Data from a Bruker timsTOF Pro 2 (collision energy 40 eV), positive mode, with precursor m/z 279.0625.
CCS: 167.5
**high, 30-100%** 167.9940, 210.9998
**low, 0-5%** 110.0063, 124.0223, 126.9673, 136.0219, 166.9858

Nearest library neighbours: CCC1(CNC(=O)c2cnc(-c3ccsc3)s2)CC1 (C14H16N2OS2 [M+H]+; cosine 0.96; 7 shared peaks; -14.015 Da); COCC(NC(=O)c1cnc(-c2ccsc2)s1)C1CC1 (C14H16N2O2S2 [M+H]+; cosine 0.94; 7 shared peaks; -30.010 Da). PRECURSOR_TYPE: [M+H]+. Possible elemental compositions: C13H6N6O2 (0.0 ppm), C10H15O7P (-1.1 ppm), C13H14N2OS2 (+1.7 ppm), C9H14ClF3O4 (+7.0 ppm); 56 CHNOPSFCl formulas within 10 ppm. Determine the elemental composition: C13H14N2OS2. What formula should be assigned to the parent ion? C13H15N2OS2+. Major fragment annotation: 210.9998 C8H7N2OS2+, 167.9940 C7H6NS2+. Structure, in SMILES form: CC(NC(=O)c1cnc(-c2ccsc2)s1)C1CC1.
